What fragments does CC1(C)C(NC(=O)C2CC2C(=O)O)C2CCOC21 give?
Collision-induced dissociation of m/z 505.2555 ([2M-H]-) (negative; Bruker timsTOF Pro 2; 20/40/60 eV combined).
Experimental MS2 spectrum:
Abundant (> 30 %):
252.125
Less abundant (5–30 %):
178.124; 208.135
Low abundance (≤ 5 %):
138.092
CCS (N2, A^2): 225.6
